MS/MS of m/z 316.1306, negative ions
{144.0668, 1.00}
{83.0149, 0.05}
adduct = [M-H]-
neutral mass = 317.1376
formula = C16H19N3O4
fragments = 144.0668 C6H10NO3-, 83.0149 C4H3O2-
smiles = c12ccccc1n(C)nc2CC(=O)N1CCOCC1CC(=O)O
name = 2-{4-[2-(1-methyl-1H-indazol-3-yl)acetyl]morpholin-3-yl}acetic acid
instrument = Bruker timsTOF Pro 2
collision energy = 20/40/60 eV combined
ccs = 173.7
